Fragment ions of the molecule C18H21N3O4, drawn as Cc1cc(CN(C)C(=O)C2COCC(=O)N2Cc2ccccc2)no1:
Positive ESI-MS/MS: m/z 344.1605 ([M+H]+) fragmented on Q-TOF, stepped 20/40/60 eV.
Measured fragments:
91.054	100
127.087	11
190.087	12
344.161	6
CCS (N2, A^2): 176.6
